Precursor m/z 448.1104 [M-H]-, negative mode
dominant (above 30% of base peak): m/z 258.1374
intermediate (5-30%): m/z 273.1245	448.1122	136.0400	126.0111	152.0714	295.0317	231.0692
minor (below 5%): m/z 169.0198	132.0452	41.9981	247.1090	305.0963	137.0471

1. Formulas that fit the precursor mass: C21H24ClN3O4S (+0.2 ppm), C12H23ClF6N5O2P (-1.2 ppm), C9H24ClF4N9OS2 (+1.5 ppm); 139 CHNOPSFCl formulas within 5 ppm
2. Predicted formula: C21H24ClN3O4S
3. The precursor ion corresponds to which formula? C21H23ClN3O4S-
4. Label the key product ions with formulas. 295.0317 C13H12ClN2O2S-; 152.0714 C8H10NO2-; 136.0400 C7H6NO2-; 126.0111 C6H5ClN-
5. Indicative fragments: 41.9981 = cyanate
6. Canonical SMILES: C(C)C1CC(C(=O)Nc2ccc(C)c(S(=O)(=O)Nc3ccc(Cl)cc3)c2)CC(=O)N1
7. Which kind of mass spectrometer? Orbitrap ID-X
8. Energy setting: NCE 45%
